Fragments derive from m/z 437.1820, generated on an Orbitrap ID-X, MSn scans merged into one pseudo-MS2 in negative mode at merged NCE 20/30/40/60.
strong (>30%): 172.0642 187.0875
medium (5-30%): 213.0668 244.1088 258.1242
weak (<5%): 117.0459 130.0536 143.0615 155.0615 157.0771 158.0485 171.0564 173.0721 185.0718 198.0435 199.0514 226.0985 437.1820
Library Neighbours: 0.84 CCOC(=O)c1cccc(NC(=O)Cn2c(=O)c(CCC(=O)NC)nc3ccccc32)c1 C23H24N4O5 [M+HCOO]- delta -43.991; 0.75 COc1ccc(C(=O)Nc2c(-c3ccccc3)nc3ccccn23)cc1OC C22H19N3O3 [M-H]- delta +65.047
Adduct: [M-H]-
Candidate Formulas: C13H32F2N6O4S2 (-0.4 ppm), C18H26F4N4O4 (+0.6 ppm), C12H30F3N8O2PS (-2.1 ppm), C23H26N4O5 (-2.4 ppm), C15H27FN6O8 (+4.2 ppm); 92 CHNOPSFCl formulas within 5 ppm
Formula: C23H26N4O5
Precursor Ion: C23H25N4O5-
Smiles: CCNC(=O)CCc1nc2ccccc2n(CC(=O)Nc2cc(OC)cc(OC)c2)c1=O
Name: 3-(4-{[(3,5-DIMETHOXYPHENYL)CARBAMOYL]METHYL}-3-OXO-3,4-DIHYDROQUINOXALIN-2-YL)-N-ETHYLPROPANAMIDE
